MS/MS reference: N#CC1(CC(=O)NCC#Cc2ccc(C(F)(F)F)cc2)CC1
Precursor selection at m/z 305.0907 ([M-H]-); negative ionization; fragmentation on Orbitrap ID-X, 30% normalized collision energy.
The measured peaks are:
106.0294 : 25
169.0266 : 100
237.0645 : 20
249.0639 : 18
257.0890 : 63
258.0728 : 44
